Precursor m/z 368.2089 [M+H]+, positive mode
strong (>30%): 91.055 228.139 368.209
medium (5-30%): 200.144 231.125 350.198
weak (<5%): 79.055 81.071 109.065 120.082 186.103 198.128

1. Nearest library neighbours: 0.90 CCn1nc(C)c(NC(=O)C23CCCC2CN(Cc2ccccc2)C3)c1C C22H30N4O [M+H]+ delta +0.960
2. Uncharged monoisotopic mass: 367.2008
3. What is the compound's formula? C20H25N5O2
4. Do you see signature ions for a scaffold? 91.055 = benzyl/tropylium
5. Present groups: amide, tertiary amine, benzene ring, pyrrolidine, pyrazole
6. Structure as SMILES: C1N(Cc2ccccc2)CC2CCCC12C(=O)Nc1cnn(CC(N)=O)c1
7. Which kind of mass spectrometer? Bruker timsTOF Pro 2
8. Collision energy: 20/40/60 eV combined
9. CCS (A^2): 197.7
